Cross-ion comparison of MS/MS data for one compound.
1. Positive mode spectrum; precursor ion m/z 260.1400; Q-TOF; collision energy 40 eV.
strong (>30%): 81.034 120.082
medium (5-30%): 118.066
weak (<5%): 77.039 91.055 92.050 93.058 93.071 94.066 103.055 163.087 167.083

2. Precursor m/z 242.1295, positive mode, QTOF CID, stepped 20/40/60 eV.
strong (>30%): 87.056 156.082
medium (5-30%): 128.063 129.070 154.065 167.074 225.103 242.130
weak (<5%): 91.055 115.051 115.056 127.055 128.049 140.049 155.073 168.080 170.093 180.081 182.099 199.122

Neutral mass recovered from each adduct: 259.1327 from 260.1400 as [M+H]+, 259.1328 from 242.1295 as [M+H-H2O]+.
{"formula": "C14H17N3O2", "fragments": "from the [M+H]+ precursor, 120.082 C8H10N+; 118.066 C8H8N+; 103.055 C8H7+; 81.034 C5H5O+", "smiles": "O=C(NCCNc1ccccc1)NCc1ccco1"}
